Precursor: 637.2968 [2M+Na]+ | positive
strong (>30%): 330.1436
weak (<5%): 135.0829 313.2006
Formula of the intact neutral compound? C15H21N3O4. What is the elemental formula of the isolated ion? C30H42N6NaO8+. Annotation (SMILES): CCOC(=O)C1CCCN(C(=O)c2c(C)c(C)n[nH]c2=O)C1. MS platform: Bruker timsTOF Pro 2. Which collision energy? 40 eV. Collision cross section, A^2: 242.4.
